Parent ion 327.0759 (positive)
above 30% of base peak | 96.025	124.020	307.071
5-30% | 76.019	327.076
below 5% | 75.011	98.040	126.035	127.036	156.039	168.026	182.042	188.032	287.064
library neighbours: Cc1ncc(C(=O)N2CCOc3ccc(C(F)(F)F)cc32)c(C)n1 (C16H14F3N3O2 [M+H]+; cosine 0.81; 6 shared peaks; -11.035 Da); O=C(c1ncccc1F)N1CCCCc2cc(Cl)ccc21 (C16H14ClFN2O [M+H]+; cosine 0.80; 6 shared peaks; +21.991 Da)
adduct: [M+H]+
formula: C15H10F4N2O2
fragments: 307.071 C15H10F3N2O2+, 124.020 C6H3FNO+
neutral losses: FH (hydrogen fluoride) to 307.071
smiles: O=C(c1cncc(F)c1)N1CCOc2ccc(C(F)(F)F)cc21
instrument: Bruker timsTOF Pro 2
collision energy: 20/40/60 eV combined
ccs: 167.7
